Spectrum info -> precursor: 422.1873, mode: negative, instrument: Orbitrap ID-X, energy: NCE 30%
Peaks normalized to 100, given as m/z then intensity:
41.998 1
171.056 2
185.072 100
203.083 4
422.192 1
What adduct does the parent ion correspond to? [M-H]-
Identify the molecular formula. C27H25N3O2
Report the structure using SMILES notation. O=C(Cn1cnc(-c2ccccc2)cc1=O)NCCC(c1ccccc1)c1ccccc1
